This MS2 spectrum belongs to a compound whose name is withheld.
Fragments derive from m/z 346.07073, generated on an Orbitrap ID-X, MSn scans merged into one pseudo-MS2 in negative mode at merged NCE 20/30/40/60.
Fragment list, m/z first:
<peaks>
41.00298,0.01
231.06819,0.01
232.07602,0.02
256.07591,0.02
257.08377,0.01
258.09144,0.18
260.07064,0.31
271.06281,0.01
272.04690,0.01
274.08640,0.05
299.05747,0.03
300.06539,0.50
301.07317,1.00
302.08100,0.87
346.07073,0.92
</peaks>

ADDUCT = [M-H]-
NEUTRAL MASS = 347.0794
PRECURSOR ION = C20H12NO5-
FORMULA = C20H13NO5
RDBE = 15
CLASS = Organoheterocyclic compounds > Benzopyrans > 1-benzopyrans
SMILES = Nc1ccc2c(c1)C1(OC2=O)c2ccc(O)cc2Oc2cc(O)ccc21
NAME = 6-Aminofluorescein
